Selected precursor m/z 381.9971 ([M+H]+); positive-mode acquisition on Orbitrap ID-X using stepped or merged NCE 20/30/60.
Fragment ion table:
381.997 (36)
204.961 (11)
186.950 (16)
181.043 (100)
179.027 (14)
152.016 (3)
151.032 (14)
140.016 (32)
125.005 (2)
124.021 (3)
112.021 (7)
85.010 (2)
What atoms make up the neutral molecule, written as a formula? C13H12BrN5O2S. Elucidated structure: C(=O)(Nn1c(C)nc2sc(C)cc2c1=O)c1nn(C)cc1Br.
